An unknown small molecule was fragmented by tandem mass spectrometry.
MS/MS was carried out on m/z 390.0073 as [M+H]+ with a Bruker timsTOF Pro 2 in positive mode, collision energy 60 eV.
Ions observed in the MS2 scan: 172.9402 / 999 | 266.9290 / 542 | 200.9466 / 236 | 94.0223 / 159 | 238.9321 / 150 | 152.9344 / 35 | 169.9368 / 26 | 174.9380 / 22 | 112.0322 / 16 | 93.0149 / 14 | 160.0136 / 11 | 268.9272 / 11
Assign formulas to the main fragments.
238.9321 C7H3BrF3O+
What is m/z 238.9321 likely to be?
C7H3BrF3O+
Which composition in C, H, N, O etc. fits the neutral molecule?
C14H11BrF3N3O2
Rings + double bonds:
9
Output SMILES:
c12n[nH]cc1N(C(=O)c1ccc(Br)c(OC(F)(F)F)c1)CCC2
